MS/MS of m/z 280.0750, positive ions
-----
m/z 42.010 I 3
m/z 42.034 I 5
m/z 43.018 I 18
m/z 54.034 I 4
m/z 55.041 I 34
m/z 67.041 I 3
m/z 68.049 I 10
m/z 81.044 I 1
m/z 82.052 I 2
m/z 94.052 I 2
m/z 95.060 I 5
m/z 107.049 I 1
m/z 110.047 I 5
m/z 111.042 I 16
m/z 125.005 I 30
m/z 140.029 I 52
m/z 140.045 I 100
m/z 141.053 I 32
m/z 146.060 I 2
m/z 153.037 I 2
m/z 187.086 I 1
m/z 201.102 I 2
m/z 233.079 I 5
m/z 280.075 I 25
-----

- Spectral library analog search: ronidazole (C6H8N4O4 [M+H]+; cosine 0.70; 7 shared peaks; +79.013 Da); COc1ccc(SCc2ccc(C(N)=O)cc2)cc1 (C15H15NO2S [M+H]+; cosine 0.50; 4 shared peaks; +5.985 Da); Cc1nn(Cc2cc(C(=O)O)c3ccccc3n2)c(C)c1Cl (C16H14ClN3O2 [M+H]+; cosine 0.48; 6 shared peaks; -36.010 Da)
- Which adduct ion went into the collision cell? [M+H]+
- Formulas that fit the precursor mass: C12H13N3O3S (-0.1 ppm), C10H15FNO5P (+1.9 ppm), C15H9F4N (+2.2 ppm); 21 CHNOPSFCl formulas within 5 ppm
- Top-ranked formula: C12H13N3O3S
- Which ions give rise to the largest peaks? 141.053 C5H7N3O2+, 140.045 C5H6N3O2+, 140.029 C7H8OS+, 125.005 C6H5OS+, 111.042 C4H5N3O+
- Index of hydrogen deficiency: 8
- Compound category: Azoles / Imidazoles
- Record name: Fexinidazole
- Structure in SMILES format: CSc1ccc(OCc2ncc([N+](=O)[O-])n2C)cc1
- Which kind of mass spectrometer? Orbitrap ID-X
- Collision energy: merged NCE 20/30/60
